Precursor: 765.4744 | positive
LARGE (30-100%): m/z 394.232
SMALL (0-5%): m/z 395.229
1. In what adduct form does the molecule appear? [2M+Na]+
2. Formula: C19H29N7O
3. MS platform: Bruker timsTOF Pro 2
4. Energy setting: 40 eV
5. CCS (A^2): 279.1
